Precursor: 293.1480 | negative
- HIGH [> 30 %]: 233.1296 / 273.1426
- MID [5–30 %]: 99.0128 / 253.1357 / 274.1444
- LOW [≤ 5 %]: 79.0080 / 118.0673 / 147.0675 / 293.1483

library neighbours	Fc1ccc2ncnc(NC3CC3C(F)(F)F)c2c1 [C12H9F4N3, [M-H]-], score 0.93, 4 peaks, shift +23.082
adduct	[M-H]-
formula	C13H21F3N2O2
fragments	273.1426 C13H19F2N2O2-; 253.1357 C13H18FN2O2-; 233.1296 C13H17N2O2-
neutral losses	FH (hydrogen fluoride) to 273.1426
rdbe	3
smiles	O=C(CCC(F)(F)F)NC1CCCC1N1CCC(O)C1
instrument	Bruker timsTOF Pro 2
collision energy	20 eV
ccs	164.3
